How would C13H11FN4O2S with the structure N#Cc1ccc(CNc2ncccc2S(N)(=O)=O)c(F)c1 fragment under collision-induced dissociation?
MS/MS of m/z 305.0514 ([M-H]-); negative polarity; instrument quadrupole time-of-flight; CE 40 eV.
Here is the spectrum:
61.971 116 <NOS->; 77.966 174 <NO2S->; 78.974 67 <HNO2S->; 79.982 653 <H2NO2S->; 93.046 425 <C5H5N2->; 100.020 1000; 107.049 64; 117.046 184
118.041 66; 120.026 738 <C7H3FN->; 142.042 85; 154.991 57 <C5H3N2O2S->; 157.008 380 <C5H5N2O2S->; 167.062 143; 192.057 434; 194.072 292
204.057 259 <C13H6N3->; 205.063 170 <C13H7N3->; 206.071 248 <C13H8N3->; 221.082 59
Collision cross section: 167.0
